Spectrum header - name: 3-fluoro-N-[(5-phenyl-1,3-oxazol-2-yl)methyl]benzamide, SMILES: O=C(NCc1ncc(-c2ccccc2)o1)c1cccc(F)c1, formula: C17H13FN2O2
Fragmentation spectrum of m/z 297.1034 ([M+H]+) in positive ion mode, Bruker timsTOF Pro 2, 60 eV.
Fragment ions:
74.015/8 = C6H2+
75.023/19 = C6H3+
77.039/30 = C6H5+
95.030/100 = C6H4F+
103.055/72
105.034/20
123.025/18 = C7H4FO+
